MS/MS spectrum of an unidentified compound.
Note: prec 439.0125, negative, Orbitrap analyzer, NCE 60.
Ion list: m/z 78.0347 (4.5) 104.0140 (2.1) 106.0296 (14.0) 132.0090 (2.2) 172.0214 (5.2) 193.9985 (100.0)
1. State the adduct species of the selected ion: [M+HCOO]-
2. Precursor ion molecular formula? C16H9ClF5N2O5-
3. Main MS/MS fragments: 193.9985 C7H4ClF3N-; 172.0214 C7H4F2NO2-; 106.0296 C6H4NO-; 78.0347 C5H4N-
4. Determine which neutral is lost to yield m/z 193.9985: C9H5F2NO5
5. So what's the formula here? C15H8ClF5N2O3
6. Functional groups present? urea; benzene ring; trifluoromethyl; aryl chloride
7. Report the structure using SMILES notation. O=C(Nc1ccc2c(c1)OC(F)(F)O2)Nc1ccc(Cl)c(C(F)(F)F)c1
